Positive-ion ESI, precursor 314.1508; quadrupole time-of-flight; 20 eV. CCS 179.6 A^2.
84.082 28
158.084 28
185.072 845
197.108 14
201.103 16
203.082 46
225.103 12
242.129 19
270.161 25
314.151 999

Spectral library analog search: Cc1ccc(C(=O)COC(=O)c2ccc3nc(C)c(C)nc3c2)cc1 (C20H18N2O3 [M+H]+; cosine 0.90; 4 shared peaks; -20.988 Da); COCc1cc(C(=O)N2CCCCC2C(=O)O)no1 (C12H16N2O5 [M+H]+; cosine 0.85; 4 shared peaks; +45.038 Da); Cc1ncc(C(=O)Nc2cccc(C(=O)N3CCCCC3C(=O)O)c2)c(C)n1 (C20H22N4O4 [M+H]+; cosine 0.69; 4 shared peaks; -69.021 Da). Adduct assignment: [M+H]+. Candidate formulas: C12H22F3N3OS (-0.1 ppm), C11H25Cl2N5O (-0.3 ppm), C17H19N3O3 (+2.8 ppm), C10H24FN5OS2 (+9.2 ppm); 34 CHNOPSFCl formulas within 10 ppm. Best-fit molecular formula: C17H19N3O3. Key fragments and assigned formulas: 185.072 C11H9N2O+. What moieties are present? carboxylic acid; amide; benzene ring. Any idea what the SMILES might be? Cc1nc2ccc(C(=O)N(C3CC3)C(C)C(=O)O)cc2nc1C. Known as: 2-[N-cyclopropyl-1-(2,3-dimethylquinoxalin-6-yl)formamido]propanoic acid.
